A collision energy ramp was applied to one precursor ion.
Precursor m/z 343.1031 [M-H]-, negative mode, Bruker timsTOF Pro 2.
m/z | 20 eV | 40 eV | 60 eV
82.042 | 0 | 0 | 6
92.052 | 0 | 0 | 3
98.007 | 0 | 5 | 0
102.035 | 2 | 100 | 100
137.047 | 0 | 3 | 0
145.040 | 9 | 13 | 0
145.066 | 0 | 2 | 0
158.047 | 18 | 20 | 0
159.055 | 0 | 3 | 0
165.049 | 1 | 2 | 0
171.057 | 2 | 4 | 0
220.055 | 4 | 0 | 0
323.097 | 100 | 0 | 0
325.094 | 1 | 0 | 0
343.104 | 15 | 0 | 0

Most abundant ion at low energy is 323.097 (C17H15N4OS-); at high energy it is 102.035 (C7H4N-).
Question: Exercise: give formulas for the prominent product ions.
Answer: 323.097 C17H15N4OS-; 145.040 C8H5N2O-; 102.035 C7H4N-
Question: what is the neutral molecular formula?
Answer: C17H17FN4OS
Question: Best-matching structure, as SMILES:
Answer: c1cnc(CN2CC(F)CC2CNC(=O)c2ccc(C#N)cc2)s1
